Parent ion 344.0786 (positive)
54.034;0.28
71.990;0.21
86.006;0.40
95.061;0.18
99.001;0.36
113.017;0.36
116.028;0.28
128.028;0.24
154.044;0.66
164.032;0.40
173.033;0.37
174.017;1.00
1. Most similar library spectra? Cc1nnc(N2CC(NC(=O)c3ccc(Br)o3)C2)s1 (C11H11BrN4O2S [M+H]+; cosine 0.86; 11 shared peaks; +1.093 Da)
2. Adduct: [M+H]+
3. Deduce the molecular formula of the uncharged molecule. C13H12F3N5OS
4. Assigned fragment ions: 174.017 C7H3F3NO+, 173.033 C7H4F3N2+, 154.044 C6H8N3S+, 113.017 C4H5N2S+, 99.001 C3H3N2S+
5. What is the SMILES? FC(F)(F)c1ccc(C(=O)NC2CN(c3nnc(C)s3)C2)cn1
6. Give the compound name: N-[1-(5-Methyl-1,3,4-thiadiazol-2-yl)azetidin-3-yl]-6-(trifluoromethyl)pyridine-3-carboxamide
7. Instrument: Orbitrap ID-X
8. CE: 60% (normalized)
